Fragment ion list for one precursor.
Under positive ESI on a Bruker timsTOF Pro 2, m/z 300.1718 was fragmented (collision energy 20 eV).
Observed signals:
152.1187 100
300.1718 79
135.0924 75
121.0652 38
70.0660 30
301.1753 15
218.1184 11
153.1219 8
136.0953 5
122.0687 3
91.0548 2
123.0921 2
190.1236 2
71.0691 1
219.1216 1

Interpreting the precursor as [M+H]+ gives M = 300.1718 - 1.0073, i.e. 299.1645 Da.
Mass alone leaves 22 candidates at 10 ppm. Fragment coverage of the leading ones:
C14H22FN3O3 0.0 ppm, 75%
C17H21N3O2 +3.8 ppm, 78%
C14H25N3O2S -7.4 ppm, 75%
C10H18FN9O +9.0 ppm, 75%
Record: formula C17H21N3O2; mass accuracy +3.8 ppm; RDBE 9; chosen by fragment support.
Candidate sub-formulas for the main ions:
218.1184 C13H16NO2+, loss of C4H6N2
152.1187 C8H14N3+, loss of C9H8O2
135.0924 C8H11N2+, loss of C9H11NO2
121.0652 C8H9O+, loss of C9H13N3O
70.0660 C4H8N+, loss of C13H14N2O2; pyrrolinium (proline/pyrrolidine immonium)
Fragment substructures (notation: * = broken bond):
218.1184 *C1CCCN1C(=O)Cc1ccccc1OC
152.1187 *N1CCCC1c1cnn(C)c1
135.0924 *CCCC(*)c1cnn(C)c1
121.0652 *Cc1ccccc1OC
The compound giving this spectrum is 2-(2-methoxyphenyl)-1-[2-(1-methyl-1H-pyrazol-4-yl)pyrrolidin-1-yl]ethan-1-one, C17H21N3O2, SMILES COc1ccccc1CC(=O)N1CCCC1c1cnn(C)c1.
